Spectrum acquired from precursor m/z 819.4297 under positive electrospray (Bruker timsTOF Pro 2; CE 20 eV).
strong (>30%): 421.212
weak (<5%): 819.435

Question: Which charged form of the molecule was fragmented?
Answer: [2M+Na]+
Question: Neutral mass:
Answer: 398.2206
Question: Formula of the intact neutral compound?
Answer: C23H30N2O4
Question: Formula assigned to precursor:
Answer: C46H60N4NaO8+
Question: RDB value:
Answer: 10
